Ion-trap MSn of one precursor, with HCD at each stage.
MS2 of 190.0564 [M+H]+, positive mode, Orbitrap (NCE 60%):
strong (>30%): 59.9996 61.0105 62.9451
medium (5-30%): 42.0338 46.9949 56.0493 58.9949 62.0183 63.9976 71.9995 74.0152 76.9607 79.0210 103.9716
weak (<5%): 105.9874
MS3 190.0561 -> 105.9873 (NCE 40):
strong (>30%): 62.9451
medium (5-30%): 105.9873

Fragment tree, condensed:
C6H13N3PS+ -(C4H8N2)-> C2H5NPS+
{"formula": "C6H12N3PS", "name": "thiotepa", "smiles": "S=P(N1CC1)(N1CC1)N1CC1"}
